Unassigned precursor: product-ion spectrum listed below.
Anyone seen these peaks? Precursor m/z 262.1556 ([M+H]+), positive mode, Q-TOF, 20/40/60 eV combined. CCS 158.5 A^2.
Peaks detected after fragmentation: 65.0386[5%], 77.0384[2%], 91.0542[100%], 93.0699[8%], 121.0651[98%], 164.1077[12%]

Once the [M+H]+ adduct is accounted for, M = 262.1556 - 1.0073 = 261.1483 Da.
formula_candidates=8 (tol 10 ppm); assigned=C14H19N3O2; error=+2.3 ppm; rdbe=7
Fragment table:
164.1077 C10H14NO+, loss of C4H6N2O
121.0651 C8H9O+, loss of C6H11N3O
93.0699 C7H9+, loss of C7H11N3O2
91.0542 C7H7+, loss of C7H13N3O2; benzyl/tropylium
65.0386 C5H5+, loss of C9H15N3O2
Substructure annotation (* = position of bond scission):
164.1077 *CN(C)Cc1ccccc1OC
121.0651 *Cc1ccccc1OC
93.0699 *Cc1ccccc1*
91.0542 *Cc1ccccc1*
The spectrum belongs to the C14H19N3O2 compound CCc1noc(CN(C)Cc2ccccc2OC)n1.
